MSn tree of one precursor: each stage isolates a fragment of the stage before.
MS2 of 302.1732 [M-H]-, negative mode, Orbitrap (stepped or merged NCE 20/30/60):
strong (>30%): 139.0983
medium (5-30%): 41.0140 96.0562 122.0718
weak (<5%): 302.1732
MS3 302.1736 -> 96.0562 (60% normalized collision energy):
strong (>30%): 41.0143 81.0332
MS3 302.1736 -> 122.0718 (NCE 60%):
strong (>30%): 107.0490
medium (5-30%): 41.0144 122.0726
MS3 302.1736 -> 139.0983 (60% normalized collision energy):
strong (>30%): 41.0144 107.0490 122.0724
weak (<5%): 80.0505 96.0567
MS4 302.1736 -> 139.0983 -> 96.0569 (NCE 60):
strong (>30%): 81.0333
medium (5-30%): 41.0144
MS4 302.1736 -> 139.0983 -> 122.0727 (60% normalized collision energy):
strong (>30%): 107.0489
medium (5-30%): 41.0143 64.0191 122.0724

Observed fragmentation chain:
C14H20N7O- -(C10H14N4O)-> C4H6N3-
C14H20N7O- -(C8H12N4O)-> C6H8N3-
C14H20N7O- -(C8H9N3O)-> C6H11N4- -(C2H5N)-> C4H6N3-
C14H20N7O- -(C8H9N3O)-> C6H11N4- -(H3N)-> C6H8N3-
Proposed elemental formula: C14H21N7O. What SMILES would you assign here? CCc1nc(C(C)NC(=O)NC2CCCc3cn[nH]c32)n[nH]1.
